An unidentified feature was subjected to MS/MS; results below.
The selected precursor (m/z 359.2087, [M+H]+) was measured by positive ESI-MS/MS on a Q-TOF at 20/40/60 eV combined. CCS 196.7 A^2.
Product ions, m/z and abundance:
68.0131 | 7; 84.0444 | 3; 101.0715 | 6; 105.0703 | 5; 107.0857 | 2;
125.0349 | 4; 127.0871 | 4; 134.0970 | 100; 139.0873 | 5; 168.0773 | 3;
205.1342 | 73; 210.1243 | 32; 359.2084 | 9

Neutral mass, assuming [M+H]+: 359.2087 - 1.0073 = 358.2014 Da.
Q: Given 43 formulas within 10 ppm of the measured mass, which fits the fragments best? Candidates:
C16H27FN4O4 -0.6 ppm, 100%
C19H26N4O3 +2.6 ppm, 100%
C13H27N8O2P +5.5 ppm, 100%
Fragment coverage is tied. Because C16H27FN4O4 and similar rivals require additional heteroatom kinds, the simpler C19H26N4O3 is chosen (+2.6 ppm; RDBE 9).
Annotated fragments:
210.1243 C10H16N3O2+, loss of C9H11NO
205.1342 C12H17N2O+, loss of C7H10N2O2
139.0873 C7H11N2O+, loss of C12H16N2O2
134.0970 C9H12N+, loss of C10H15N3O3
127.0871 C6H11N2O+, loss of C13H16N2O2
125.0349 C5H5N2O2+, loss of C14H22N2O
105.0703 C8H9+, loss of C11H18N4O3
101.0715 C4H9N2O+, loss of C15H18N2O2
68.0131 C3H2NO+, loss of C16H25N3O2
Likely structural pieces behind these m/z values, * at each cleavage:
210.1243 *CN(C)CC(=O)Nc1cc(C(C)C)no1
205.1342 *CN(C)CC(=O)Nc1cccc(C)c1C
127.0871 *Nc1cc(C(C)C)no1
125.0349 *CC(=O)Nc1cc(*)no1
Conclusion: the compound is Cc1cccc(NC(=O)CN(C)CC(=O)Nc2cc(C(C)C)no2)c1C, formula C19H26N4O3.
